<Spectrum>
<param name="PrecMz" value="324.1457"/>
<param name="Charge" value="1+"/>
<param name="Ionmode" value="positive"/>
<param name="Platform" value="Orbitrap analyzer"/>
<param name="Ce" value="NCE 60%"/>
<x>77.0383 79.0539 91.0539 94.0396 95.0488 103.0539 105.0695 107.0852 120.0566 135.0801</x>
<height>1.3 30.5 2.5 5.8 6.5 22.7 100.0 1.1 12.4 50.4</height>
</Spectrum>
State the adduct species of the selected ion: [M+H]+
Molecule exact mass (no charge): 323.1382
Formula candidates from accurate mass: C10H22F4N3O2P (-0.5 ppm), C17H17N5O2 (+0.6 ppm), C11H22ClF4N3O (-1.0 ppm), C9H21N7O4S (+2.6 ppm); 17 CHNOPSFCl formulas within 5 ppm
Empirical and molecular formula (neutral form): C17H17N5O2
Structurally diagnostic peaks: 91.0539 = benzyl/tropylium
Predicted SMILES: COc1ccccc1CCNC(=O)c1ccc(-n2cccn2)nn1
